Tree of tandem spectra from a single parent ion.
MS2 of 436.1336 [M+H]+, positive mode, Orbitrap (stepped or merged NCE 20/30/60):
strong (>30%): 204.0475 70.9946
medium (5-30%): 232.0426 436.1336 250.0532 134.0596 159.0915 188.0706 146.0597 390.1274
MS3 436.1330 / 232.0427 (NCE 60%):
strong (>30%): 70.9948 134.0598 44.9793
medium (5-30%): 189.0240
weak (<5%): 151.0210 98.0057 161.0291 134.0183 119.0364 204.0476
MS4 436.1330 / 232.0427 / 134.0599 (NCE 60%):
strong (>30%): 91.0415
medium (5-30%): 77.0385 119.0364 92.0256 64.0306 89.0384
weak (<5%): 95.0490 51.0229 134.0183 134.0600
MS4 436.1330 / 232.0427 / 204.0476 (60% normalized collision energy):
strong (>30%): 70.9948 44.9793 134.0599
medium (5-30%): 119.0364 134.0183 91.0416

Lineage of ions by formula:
C23H22N3O4S+, minus C11H12N2O2 gives C12H10NO2S+, minus CO gives C11H10NOS+
Q: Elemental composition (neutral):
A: C23H21N3O4S
Q: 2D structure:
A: COc1ccc(-c2nc(CC(=O)NC(Cc3c[nH]c4ccccc34)C(=O)O)cs2)cc1
